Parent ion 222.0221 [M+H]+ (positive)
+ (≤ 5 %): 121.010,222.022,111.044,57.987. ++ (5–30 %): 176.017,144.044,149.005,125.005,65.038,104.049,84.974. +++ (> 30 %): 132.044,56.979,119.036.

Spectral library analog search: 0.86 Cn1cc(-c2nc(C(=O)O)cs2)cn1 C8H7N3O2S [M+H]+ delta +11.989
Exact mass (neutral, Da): 221.0147
Which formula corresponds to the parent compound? C10H7NO3S
Precursor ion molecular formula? C10H8NO3S+
What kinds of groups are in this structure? carboxylic acid, phenol, benzene ring, thiazole
2D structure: c1cc(O)ccc1-c1nc(C(=O)O)cs1
Instrument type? Orbitrap ID-X
Which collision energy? 60% (normalized)
